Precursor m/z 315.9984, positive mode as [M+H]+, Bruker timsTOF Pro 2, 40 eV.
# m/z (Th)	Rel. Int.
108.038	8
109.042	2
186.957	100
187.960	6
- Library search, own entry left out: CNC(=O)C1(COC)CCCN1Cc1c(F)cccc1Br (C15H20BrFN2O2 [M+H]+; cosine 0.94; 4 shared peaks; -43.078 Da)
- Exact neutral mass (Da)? 314.9906
- Molecular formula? C12H11BrFNO3
- Structure, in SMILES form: O=C(O)C1CC1C(=O)NCc1ccc(Br)c(F)c1
